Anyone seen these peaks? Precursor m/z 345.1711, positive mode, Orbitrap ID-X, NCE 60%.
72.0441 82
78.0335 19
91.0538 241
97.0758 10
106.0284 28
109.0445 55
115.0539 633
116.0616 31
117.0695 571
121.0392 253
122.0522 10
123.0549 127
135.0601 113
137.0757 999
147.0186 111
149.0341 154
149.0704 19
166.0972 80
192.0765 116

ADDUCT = [M+H]+
FORMULA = C18H21FN4O2
NAME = 6-({[(1R)-1-(4-fluoro-2-methylphenyl)ethyl]carbamoyl}amino)-N,N-dimethylpyridine-3-carboxamide
SMILES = Cc1cc(F)ccc1C(C)NC(=O)Nc1ccc(C(=O)N(C)C)cn1
